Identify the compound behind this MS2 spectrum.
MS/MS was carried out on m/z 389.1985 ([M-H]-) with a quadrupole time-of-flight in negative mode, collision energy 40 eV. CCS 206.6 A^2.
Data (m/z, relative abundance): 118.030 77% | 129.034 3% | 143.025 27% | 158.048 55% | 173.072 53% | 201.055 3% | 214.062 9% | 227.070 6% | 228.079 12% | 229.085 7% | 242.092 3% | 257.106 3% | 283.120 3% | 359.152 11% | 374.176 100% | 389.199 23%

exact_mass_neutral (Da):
390.2056
Which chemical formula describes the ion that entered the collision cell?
C23H25N4O2-
Write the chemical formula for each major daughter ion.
374.176 C22H22N4O2-, 359.152 C21H19N4O2-, 229.085 C12H11N3O2-, 228.079 C12H10N3O2-, 227.070 C12H9N3O2-, 214.062 C11H8N3O2-, 173.072 C10H9N2O-, 158.048 C9H6N2O-
Losses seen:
CH3 (a methyl radical) to 374.176
Neutral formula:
C23H26N4O2
Output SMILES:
COc1ccc(-c2cc(C(=O)N3CCN(C)CC3Cc3ccccc3)[nH]n2)cc1
